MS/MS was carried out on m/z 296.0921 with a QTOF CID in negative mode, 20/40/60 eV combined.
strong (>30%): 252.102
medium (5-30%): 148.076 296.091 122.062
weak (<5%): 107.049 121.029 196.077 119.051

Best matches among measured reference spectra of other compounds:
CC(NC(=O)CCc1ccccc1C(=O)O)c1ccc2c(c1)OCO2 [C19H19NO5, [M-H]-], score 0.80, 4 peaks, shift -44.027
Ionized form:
[M-H]-
Q: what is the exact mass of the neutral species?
297.1001
Which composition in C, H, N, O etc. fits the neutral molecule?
C17H15NO4
Enter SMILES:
Cc1ccc2c(c1)OCCN2C(=O)c1cccc(C(=O)O)c1
Give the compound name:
3-(7-methyl-3,4-dihydro-2H-1,4-benzoxazine-4-carbonyl)benzoic acid
